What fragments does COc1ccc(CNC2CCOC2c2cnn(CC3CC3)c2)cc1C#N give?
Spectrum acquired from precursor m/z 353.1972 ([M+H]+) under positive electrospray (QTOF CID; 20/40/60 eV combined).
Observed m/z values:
- +++ (30-100%): 146.0607	353.1975
- ++ (5-30%): 91.0545	119.0501	299.1508
- + (0-5%): 77.0388	117.0575	118.0653	151.0868
